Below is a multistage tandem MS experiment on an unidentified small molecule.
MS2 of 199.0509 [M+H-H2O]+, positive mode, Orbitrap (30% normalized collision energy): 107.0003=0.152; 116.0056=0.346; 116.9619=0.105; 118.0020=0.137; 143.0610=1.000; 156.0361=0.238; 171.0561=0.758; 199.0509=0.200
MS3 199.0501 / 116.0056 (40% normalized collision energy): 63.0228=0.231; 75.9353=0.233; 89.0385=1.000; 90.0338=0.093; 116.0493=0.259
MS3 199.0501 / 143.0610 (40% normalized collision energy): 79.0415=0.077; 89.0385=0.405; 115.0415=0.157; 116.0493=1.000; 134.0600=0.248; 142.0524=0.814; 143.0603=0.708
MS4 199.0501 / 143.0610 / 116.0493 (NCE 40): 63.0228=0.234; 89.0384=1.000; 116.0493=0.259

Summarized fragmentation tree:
C11H7N2O2+, minus C2O2 gives C9H7N2+, minus CHN gives C8H6N+
{"formula": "C11H8N2O3", "smiles": "O=C(O)c1ccc(-c2cccnc2)[nH]c1=O"}
